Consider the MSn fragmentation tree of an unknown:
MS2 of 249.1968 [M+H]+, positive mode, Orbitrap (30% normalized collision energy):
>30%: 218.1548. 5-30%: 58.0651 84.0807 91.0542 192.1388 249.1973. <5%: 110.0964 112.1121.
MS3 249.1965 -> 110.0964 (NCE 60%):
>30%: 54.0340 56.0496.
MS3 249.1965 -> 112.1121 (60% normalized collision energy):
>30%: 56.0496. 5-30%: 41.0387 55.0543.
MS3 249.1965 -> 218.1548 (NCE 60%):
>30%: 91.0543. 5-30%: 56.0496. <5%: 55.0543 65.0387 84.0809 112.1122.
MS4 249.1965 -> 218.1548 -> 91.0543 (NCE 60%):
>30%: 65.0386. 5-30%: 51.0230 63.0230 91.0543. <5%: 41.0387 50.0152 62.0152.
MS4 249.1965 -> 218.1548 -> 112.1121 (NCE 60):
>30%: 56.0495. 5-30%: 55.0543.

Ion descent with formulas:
C15H25N2O+ -(C8H13NO)-> C7H12N+
C15H25N2O+ -(C8H11NO)-> C7H14N+
C15H25N2O+ -(CH5N)-> C14H20NO+ -(C7H13NO)-> C7H7+
C15H25N2O+ -(CH5N)-> C14H20NO+ -(C7H6O)-> C7H14N+
Identify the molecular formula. C15H24N2O. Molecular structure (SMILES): CNCCN1CCC(OCc2ccccc2)CC1.
